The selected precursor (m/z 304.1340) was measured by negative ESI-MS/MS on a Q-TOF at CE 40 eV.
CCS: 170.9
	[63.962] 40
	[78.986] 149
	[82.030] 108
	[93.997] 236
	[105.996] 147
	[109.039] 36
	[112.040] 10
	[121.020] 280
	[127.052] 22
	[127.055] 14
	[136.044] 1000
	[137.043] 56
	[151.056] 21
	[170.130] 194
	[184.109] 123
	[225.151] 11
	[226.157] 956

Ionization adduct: [M-H]-
Formulas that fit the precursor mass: C12H23N3O4S (+1.1 ppm), C9H21F2N3O6 (+4.7 ppm), C18H18F3N (+7.0 ppm), C10H22F3N3O2S (+9.2 ppm); 29 CHNOPSFCl formulas within 10 ppm
Which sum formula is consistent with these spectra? C12H23N3O4S
Give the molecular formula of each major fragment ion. 226.157 C11H20N3O2-, 136.044 C4H10NO2S-, 121.020 C3H7NO2S-
Which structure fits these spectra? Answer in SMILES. CC(C)N(CCCNC(=O)C1CCC(=O)N1)S(C)(=O)=O
